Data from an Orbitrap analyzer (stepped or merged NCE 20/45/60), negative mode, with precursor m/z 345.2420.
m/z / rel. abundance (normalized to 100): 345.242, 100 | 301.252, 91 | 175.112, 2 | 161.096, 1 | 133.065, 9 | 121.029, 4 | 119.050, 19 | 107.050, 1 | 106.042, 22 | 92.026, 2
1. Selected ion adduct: [M-H]-
2. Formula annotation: C22H34O3
3. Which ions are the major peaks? 301.252 C21H33O-, 119.050 C8H7O-, 106.042 C7H6O-
4. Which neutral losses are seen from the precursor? CO2 (carbon dioxide) to 301.252
5. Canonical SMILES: CCCCCCC=CCCCCCCCc1cccc(O)c1C(=O)O
6. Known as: Ginkgolic acid
7. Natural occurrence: Ginkgo biloba, Anacardium occidentale
